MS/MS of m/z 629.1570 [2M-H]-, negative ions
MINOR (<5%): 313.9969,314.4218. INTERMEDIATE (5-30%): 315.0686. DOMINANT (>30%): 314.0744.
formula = C11H17N5O2S2
instrument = Bruker timsTOF Pro 2
collision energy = 40 eV
ccs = 237.4
